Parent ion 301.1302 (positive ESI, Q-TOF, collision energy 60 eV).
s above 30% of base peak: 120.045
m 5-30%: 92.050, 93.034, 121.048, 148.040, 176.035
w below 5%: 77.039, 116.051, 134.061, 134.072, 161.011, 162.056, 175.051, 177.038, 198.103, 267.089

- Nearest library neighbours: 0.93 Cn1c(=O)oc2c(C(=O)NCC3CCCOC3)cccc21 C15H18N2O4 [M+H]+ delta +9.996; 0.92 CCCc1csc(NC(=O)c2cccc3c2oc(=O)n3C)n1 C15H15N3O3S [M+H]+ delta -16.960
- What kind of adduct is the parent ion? [M+H]+
- Molecular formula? C15H16N4O3
- Major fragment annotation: 176.035 C9H6NO3+; 175.051 C9H7N2O2+; 148.040 C8H6NO2+; 134.072 C7H8N3+; 120.045 C7H6NO+; 92.050 C6H6N+; 77.039 C6H5+
- Which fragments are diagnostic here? 77.039 = phenyl
- RDBE: 10
- Inferred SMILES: CCc1[nH]nc(NC(=O)c2cccc3c2oc(=O)n3C)c1C
- Chemical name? N-(5-ethyl-4-methyl-1H-pyrazol-3-yl)-3-methyl-2-oxo-2,3-dihydro-1,3-benzoxazole-7-carboxamide
